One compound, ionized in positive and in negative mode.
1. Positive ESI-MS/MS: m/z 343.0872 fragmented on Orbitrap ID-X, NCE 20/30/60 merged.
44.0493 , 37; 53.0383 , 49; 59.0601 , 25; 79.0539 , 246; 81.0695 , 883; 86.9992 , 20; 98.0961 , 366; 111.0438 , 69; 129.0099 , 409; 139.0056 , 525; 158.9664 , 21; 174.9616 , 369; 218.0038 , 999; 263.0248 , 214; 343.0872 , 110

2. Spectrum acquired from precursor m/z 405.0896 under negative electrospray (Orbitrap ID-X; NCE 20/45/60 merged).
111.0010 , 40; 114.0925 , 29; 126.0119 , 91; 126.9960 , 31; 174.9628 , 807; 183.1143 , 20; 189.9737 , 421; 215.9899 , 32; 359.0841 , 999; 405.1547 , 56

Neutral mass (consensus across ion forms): 360.0905 from 343.0872 as [M+H-H2O]+; 360.0914 from 405.0896 as [M+HCOO]-
Formula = C15H21ClN2O4S
Fragments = from the [M+H-H2O]+ precursor, 218.0038 C8H9ClNO2S+; 174.9616 C6H4ClO2S+; 98.0961 C6H12N+; 81.0695 C6H9+; 79.0539 C6H7+
Smiles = S(=O)(=O)(NC(C)C(=O)NCC1(O)CCCC1)c1ccc(Cl)cc1
